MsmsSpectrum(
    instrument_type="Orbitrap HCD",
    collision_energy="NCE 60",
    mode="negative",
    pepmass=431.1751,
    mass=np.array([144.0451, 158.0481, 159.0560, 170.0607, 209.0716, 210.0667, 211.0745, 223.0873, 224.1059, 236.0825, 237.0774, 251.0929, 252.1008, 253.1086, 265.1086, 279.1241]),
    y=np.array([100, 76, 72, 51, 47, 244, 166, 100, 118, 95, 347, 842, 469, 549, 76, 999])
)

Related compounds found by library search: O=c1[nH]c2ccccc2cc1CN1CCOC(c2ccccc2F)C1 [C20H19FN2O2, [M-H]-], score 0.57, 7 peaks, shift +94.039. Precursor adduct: [M-H]-. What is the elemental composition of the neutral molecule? C21H28N4O4S. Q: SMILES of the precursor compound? COCCOc1cc2nccc(Nc3n[nH]c(C)c3C)c2cc1S(=O)(=O)C(C)(C)C. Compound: RIP2 kinase inhibitor 2.
